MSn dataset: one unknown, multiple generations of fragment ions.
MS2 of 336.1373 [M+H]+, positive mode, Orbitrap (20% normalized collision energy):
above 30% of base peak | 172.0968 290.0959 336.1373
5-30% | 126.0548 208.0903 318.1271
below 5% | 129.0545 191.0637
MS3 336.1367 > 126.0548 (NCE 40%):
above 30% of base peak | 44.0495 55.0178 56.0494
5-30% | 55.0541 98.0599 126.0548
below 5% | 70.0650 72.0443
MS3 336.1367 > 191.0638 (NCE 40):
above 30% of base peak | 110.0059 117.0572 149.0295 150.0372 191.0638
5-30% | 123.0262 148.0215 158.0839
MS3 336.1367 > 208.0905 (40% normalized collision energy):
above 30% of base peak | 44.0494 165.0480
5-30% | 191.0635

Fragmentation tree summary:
C16H22N3O3S+ -(C10H14N2OS)-> C6H8NO2+
C16H22N3O3S+ -(C6H11NO3)-> C10H11N2S+
C16H22N3O3S+ -(C6H8O3)-> C10H14N3S+
formula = C16H21N3O3S
smiles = CCOC(=O)CCC(=O)NCCn1nc(-c2cccs2)cc1C
